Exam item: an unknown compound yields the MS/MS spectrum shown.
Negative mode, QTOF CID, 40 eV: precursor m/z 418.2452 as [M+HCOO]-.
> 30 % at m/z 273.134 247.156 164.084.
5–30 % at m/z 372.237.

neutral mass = 373.2478
precursor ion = C21H32N5O4-
fragments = 372.237 C20H30N5O2-; 273.134 C14H17N4O2-; 247.156 C13H19N4O-; 164.084 C8H10N3O-
neutral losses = CH2O2 (formic acid from the adduct) to 372.237
formula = C20H31N5O2
rdbe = 8
groups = amide; urea; piperidine; pyrazole
smiles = C1CC(C(=O)N2CCC(NC(=O)NC3CCCCC3)CC2)Cc2[nH]ncc21
